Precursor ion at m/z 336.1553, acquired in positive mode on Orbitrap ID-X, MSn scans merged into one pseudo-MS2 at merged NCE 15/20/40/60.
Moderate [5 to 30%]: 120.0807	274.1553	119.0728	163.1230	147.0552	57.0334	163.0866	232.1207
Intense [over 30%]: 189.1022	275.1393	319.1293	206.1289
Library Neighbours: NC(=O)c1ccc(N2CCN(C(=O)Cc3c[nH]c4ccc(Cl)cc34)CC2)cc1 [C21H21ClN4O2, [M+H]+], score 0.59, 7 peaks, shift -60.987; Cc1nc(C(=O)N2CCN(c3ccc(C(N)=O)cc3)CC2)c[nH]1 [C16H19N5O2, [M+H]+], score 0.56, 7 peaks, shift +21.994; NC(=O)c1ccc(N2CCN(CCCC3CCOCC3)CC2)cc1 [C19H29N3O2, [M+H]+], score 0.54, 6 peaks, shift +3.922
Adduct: [M+H]+
Formula: C16H21N3O5
Smiles: COC(C)(C(=O)O)C(=O)N1CCN(c2ccc(C(N)=O)cc2)CC1
